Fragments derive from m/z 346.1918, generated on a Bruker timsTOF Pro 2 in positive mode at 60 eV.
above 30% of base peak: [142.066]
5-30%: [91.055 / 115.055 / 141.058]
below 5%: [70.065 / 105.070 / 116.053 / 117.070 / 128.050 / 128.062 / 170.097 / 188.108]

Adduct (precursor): [M+H]+. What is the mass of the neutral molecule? 345.1841. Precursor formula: C22H24N3O+. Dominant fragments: 142.066 C10H8N+; 141.058 C10H7N+; 117.070 C9H9+; 115.055 C9H7+; 91.055 C7H7+. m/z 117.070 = C9H9+. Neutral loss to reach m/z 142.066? C12H16N2O. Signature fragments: 91.055 = benzyl/tropylium. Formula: C22H23N3O. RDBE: 13. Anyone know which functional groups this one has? urea, benzene ring, pyridine, pyrrolidine. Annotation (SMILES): O=C(NCc1cccc2cccnc12)N1CCCC1Cc1ccccc1.
